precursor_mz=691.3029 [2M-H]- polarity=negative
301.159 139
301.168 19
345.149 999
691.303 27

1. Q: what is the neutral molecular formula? C15H26N2O5S
2. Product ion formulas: 345.149 C15H25N2O5S-, 301.159 C14H25N2O3S-
3. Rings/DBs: 4
4. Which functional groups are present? carboxylic acid; amide; sulfonamide; piperidine
5. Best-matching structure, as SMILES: CS(=O)(=O)N1CCC(NC(=O)C2(C(=O)O)CCCCCC2)CC1
6. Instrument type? Bruker timsTOF Pro 2
7. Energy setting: 20 eV
8. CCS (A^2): 254.0
